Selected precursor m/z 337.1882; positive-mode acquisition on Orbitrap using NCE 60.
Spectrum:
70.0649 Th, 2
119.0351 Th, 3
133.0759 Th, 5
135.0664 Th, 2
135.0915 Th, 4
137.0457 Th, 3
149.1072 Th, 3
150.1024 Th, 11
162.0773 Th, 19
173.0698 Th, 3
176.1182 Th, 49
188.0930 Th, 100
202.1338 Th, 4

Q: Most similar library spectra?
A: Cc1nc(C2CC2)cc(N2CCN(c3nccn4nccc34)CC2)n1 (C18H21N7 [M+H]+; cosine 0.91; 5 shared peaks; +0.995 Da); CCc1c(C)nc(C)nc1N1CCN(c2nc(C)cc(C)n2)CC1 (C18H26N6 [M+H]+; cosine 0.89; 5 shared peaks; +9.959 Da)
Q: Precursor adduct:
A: [M+H]+
Q: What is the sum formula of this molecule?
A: C17H20N8
Q: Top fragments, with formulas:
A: 188.0930 C9H10N5+, 176.1182 C10H14N3+, 162.0773 C7H8N5+
Q: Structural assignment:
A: Cc1nc2c(c(N3CCN(c4ncnc5nc[nH]c45)CC3)n1)CCC2
